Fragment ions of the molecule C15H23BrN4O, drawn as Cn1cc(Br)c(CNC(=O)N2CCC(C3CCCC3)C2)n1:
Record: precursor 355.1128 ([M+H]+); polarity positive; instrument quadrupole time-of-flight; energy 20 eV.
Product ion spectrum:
```
140.144:346
166.123:438
172.971:250
215.977:95
312.108:153
355.113:1000
```
